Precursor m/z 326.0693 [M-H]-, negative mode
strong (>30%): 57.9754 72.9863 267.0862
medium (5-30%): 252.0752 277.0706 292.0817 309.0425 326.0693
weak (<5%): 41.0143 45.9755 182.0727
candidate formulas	C12H15Cl2N7 (-0.1 ppm), C13H12F3N5S (+0.1 ppm), C10H19ClFN5S2 (+3.5 ppm), C12H16F3NO4S (+4.2 ppm); 37 CHNOPSFCl formulas within 5 ppm
formula	C13H12F3N5S
smiles	Cc1cccc(-c2cc(C(F)(F)F)nc(NNC(N)=S)n2)c1
instrument	Orbitrap ID-X
collision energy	NCE 30
